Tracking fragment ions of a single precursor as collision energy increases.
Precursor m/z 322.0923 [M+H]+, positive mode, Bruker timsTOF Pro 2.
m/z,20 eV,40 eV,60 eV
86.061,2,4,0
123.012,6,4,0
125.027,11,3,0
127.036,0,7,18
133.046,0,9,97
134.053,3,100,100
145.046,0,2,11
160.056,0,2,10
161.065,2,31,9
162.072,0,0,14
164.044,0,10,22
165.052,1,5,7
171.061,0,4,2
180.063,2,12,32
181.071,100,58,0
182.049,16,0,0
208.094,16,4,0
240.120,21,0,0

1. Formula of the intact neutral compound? C13H17F2NO4S
2. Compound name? 5-(2,5-difluorophenyl)-1-(2-methoxyethanesulfonyl)pyrrolidin-3-ol
3. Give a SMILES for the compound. COCCS(=O)(=O)N1CC(O)CC1c1cc(F)ccc1F
